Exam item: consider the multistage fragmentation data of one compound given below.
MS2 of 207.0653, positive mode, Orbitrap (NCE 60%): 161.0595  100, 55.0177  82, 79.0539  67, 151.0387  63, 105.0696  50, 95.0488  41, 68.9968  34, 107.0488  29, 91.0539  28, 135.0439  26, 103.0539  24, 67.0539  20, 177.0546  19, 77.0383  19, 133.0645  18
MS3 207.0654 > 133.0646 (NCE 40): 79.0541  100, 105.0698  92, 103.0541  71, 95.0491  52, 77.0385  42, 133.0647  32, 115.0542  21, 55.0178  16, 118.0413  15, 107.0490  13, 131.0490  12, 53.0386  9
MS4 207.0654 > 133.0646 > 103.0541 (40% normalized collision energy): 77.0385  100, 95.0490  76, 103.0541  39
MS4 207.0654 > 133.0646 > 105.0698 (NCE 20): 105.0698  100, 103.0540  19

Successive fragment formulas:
C11H11O4+ -(C2H2O3)-> C9H9O+ -(CH2O)-> C8H7+
C11H11O4+ -(C2H2O3)-> C9H9O+ -(CO)-> C8H9+
Adduct	[M+H]+
Formula	C11H10O4
Class	Isocoumarins and derivatives
Smiles	c1c(O)cc2c(=O)oc(CO)cc2c1C
Name	7-Hydroxy-3-(hydroxymethyl)-5-methylisochromen-1-one
